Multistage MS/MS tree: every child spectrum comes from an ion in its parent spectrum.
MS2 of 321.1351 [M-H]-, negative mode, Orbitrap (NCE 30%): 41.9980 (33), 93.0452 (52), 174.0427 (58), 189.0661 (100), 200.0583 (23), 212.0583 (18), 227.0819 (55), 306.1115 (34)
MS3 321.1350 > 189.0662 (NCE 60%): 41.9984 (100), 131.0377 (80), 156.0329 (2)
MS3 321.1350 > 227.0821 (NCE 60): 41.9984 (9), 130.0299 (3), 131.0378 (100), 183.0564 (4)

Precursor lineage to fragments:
C18H17N4O2- -(C8H8N2)-> C10H9N2O2-
C18H17N4O2- -(C5H6N2)-> C13H11N2O2-
Write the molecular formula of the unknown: C18H18N4O2
Putative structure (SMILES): COc1ccc2cc(C(=O)NC3CN(c4ccccn4)C3)[nH]c2c1
